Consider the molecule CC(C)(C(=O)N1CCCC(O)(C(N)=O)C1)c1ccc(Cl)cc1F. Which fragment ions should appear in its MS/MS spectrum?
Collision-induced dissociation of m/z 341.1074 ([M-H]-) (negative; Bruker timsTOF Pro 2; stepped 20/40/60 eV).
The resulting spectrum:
+++, > 30 % | 125.072 [C6H9N2O-] / 321.101 [C16H18ClN2O3-]
++, 5–30 % | 141.067 [C6H9N2O2-] / 169.061 [C7H9N2O3-] / 171.039 [C9H9ClF-] / 194.037 [C10H9ClNO-] / 233.048 [C12H10ClN2O-] / 341.108 [C16H19ClFN2O3-]
